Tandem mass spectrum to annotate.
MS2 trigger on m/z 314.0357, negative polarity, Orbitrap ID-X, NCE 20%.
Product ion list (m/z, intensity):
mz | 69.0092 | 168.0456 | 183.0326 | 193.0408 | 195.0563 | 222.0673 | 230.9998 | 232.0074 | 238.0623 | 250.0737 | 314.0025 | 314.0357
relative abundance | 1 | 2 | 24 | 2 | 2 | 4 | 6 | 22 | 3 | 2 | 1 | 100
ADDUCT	[M-H]-
FORMULA	C13H9N5O3S
SMILES	O=C1Nc2ccc(S(=O)(=O)Nc3ncn[nH]3)c3cccc1c23
